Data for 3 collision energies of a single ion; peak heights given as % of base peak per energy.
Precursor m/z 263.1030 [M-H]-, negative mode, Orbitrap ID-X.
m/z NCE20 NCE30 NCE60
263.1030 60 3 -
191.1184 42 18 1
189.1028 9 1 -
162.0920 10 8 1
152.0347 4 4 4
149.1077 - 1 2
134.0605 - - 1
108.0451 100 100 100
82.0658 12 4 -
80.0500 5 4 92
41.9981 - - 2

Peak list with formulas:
191.1184 C11H15N2O-, 108.0451 C6H6NO-, 82.0658 C5H8N-, 80.0500 C5H6N-
Predicted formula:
C13H16N2O4
Which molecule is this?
1-(1-methyl-2-oxo-1,2-dihydropyridine-4-carbonyl)piperidine-2-carboxylic acid
What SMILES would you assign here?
Cn1ccc(C(=O)N2CCCCC2C(=O)O)cc1=O
